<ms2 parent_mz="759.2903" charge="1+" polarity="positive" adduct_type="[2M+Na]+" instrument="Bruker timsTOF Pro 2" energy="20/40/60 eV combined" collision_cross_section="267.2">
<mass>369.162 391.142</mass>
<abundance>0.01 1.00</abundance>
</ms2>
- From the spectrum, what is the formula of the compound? C16H24N4O4S
- The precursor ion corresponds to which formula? C32H48N8NaO8S2+
